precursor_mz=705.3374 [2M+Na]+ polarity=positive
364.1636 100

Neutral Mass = 341.1739
Formula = C19H23N3O3
Fragments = 364.1636 C19H23N3NaO3+
Instrument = Bruker timsTOF Pro 2
Collision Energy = 60 eV
Ccs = 263.3
